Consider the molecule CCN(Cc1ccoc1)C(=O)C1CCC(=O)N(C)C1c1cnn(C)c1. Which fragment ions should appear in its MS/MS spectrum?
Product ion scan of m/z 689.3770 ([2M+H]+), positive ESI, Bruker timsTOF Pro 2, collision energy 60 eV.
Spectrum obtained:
220.1089:100[C11H14N3O2+] 178.0982:29[C9H12N3O+] 192.1141:17[C10H14N3O+] 189.0665:17[C10H9N2O2+] 147.0556:5[C8H7N2O+] 124.0875:4[C6H10N3+] 314.1499:3[C17H20N3O3+] 232.0972:3[C13H14NO3+] 81.0335:2[C5H5O+] 163.0862:2[C9H11N2O+]
